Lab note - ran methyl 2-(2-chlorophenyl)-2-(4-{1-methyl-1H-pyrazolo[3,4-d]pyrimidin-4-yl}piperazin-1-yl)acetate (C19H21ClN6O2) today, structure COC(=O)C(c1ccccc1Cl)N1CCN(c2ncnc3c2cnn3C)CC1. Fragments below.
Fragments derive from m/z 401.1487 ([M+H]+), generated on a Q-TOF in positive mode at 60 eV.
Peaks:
intense (over 30%): [91.055,133.052,150.078,155.027,176.094,202.109]
moderate (5 to 30%): [77.039,105.034,149.083,162.078,174.078]
CCS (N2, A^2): 195.0
